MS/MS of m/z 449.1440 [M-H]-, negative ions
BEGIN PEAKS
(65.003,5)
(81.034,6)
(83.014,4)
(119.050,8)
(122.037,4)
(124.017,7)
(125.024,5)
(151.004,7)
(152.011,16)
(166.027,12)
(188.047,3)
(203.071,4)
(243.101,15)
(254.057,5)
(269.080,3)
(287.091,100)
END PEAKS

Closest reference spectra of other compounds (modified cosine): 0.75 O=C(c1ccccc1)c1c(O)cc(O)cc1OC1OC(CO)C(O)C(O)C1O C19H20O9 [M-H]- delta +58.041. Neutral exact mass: 450.1526. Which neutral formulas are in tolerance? C13H32Cl2N8OS2 (-1.1 ppm), C23H25ClF2N2O3 (-2.0 ppm), C22H26O10 (-2.9 ppm); 138 CHNOPSFCl formulas within 5 ppm. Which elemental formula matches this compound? C22H26O10. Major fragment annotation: 287.091 C16H15O5-; 243.101 C15H15O3-; 166.027 C8H6O4-; 124.017 C6H4O3-; 119.050 C8H7O-. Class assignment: Flavonoids / Flavonoid glycosides. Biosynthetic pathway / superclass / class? Shikimates and Phenylpropanoids; Flavonoids; Chalcones. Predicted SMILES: COc1cc(O)c(C(=O)CCc2ccc(O)cc2)c(OC2OC(CO)C(O)C(O)C2O)c1. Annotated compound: Asebotin. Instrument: Orbitrap ID-X, MSn scans merged into one pseudo-MS2. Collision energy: stepped or merged NCE 20/30/40/60.
